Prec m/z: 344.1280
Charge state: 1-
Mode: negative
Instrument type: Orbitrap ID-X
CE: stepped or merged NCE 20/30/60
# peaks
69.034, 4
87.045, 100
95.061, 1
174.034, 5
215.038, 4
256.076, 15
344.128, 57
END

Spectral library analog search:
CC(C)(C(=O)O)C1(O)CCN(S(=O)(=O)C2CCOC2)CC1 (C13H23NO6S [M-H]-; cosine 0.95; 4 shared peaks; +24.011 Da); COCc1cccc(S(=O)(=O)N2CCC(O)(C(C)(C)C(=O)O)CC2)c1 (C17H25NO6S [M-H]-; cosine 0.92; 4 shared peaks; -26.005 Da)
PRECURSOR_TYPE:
[M-H]-
Neutral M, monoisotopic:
345.1358
Proposed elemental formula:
C14H23N3O5S
Resolved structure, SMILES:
CCn1cc(S(=O)(=O)N2CCC(O)(C(C)(C)C(=O)O)CC2)cn1
